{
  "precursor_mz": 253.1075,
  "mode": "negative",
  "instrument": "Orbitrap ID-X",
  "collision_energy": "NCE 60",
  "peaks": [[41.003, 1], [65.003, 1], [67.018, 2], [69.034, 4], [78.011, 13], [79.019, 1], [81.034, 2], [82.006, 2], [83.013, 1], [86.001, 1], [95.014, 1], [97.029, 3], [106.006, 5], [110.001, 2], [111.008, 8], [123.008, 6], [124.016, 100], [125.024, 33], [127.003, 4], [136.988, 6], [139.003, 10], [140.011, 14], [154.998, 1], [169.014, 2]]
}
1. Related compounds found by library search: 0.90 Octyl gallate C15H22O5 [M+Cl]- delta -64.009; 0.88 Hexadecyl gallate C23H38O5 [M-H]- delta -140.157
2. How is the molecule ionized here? [M-H]-
3. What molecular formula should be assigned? C13H18O5
4. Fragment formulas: 140.011 C6H4O4-; 125.024 C6H5O3-; 124.016 C6H4O3-
5. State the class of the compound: Benzoic acids and derivatives
6. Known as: Hexyl gallate
7. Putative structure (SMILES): CCCCCCOC(=O)c1cc(O)c(O)c(O)c1
